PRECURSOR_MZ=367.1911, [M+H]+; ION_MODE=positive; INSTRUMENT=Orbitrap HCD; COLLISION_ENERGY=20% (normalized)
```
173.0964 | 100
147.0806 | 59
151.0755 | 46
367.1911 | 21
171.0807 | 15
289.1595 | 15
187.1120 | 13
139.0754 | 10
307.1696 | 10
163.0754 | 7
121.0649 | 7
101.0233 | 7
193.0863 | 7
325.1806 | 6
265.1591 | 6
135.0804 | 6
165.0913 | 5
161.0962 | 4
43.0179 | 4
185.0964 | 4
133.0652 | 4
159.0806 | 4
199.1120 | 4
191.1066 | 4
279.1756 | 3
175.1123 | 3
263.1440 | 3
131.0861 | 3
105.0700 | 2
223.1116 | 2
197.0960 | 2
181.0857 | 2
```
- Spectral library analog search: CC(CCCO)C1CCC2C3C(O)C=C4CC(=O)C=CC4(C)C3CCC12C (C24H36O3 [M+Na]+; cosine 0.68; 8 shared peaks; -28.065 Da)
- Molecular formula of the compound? C23H26O4
- Major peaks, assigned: 173.0964 C12H13O+; 151.0755 C9H11O2+; 147.0806 C10H11O+
- Neutral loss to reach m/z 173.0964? C11H14O3
- Deduced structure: CC(=O)OCC(=O)C1=CCC2C3CCC4=CC(=O)C=CC4(C)C3=CCC12C
